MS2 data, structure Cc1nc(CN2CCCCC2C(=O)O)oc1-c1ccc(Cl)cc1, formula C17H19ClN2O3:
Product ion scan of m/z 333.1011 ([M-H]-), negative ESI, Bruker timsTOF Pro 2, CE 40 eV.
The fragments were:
up to 5%	206.038 [C11H9ClNO-]
5 to 30%	111.001 [C6H4Cl-]
over 30%	192.022 [C10H7ClNO-]; 135.996
CCS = 194.4
